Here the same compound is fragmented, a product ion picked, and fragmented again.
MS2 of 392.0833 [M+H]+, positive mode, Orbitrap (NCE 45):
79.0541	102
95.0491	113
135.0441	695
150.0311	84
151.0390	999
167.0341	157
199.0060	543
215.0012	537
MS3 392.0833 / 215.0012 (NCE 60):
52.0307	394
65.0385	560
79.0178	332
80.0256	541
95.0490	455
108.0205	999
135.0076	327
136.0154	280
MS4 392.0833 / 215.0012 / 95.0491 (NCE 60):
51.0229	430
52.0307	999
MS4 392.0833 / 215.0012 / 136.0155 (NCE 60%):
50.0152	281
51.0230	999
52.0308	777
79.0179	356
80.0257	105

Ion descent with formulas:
C15H22NO7S2+, minus C7H15NO2S gives C8H7O5S+, minus C2O4S gives C6H7O+
C15H22NO7S2+, minus C7H15NO2S gives C8H7O5S+, minus CH3O2S gives C7H4O3+
{"formula": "C15H21NO7S2", "smiles": "C1CC(S(C)(=O)=O)CCCN1S(=O)(=O)c1ccc(OC)c(C(=O)O)c1"}
